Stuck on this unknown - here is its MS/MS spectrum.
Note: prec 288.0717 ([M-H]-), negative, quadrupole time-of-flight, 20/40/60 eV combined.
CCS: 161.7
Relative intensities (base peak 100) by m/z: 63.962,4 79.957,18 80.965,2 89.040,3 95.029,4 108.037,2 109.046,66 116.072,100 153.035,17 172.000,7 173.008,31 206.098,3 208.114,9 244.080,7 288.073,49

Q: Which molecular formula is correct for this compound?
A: C12H16FNO4S
Q: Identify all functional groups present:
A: carboxylic acid, sulfonamide, benzene ring, aryl fluoride
Q: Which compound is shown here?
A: 2-[N-propyl(3-fluorophenyl)methanesulfonamido]acetic acid
Q: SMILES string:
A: CCCN(CC(=O)O)S(=O)(=O)Cc1cccc(F)c1
